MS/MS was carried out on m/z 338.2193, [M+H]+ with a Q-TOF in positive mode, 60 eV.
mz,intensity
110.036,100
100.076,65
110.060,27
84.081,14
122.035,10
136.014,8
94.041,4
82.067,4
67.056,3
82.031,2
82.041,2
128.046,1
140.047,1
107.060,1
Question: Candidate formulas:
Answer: C16H27N5O3 (+1.9 ppm), C14H32N3O4P (-3.0 ppm), C16H35NO2S2 (+3.3 ppm), C15H31NO7 (+5.8 ppm), C16H32FNO3S (+9.9 ppm); 16 CHNOPSFCl formulas within 10 ppm
Question: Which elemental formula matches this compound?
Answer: C16H27N5O3
Question: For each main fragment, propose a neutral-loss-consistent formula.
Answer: 136.014 C5H2N3O2+; 122.035 C5H4N3O+; 110.060 C6H8NO+; 110.036 C4H4N3O+; 100.076 C5H10NO+; 94.041 C4H4N3+; 84.081 C5H10N+; 82.067 C5H8N+
Question: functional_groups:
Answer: ester, urea, piperidine, imidazole
Question: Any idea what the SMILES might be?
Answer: CCOC(=O)c1ncn(C2CCN(C(=O)N(C)C(C)C)CC2)c1N
